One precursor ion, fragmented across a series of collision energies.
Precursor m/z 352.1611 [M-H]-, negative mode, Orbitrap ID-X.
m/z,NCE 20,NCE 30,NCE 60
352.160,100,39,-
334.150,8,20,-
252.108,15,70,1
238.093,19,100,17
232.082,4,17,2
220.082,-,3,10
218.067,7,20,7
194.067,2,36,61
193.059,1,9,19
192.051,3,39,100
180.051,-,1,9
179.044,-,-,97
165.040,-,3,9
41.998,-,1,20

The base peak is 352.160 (C15H22N5O5-) when the collision energy is low and 192.051 (C7H6N5O2-) when it is high.
formula	C15H23N5O5
smiles	C=CCOCC(O)Cn1c(NCC(C)O)nc2c1c(=O)[nH]c(=O)n2C
